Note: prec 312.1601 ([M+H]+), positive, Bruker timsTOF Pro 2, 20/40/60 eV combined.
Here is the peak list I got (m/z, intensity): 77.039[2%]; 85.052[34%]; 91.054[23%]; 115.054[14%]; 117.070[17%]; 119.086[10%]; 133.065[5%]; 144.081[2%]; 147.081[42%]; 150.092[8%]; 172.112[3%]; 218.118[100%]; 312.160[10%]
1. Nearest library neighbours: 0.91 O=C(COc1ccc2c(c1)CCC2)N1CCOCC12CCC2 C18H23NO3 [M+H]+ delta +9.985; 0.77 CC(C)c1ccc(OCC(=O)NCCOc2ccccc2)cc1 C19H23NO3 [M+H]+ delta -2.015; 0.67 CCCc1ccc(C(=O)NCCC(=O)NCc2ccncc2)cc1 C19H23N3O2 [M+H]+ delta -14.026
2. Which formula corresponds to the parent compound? C19H21NO3
3. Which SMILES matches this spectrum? O=C(COc1ccc2c(c1)CCC2)NCCOc1ccccc1
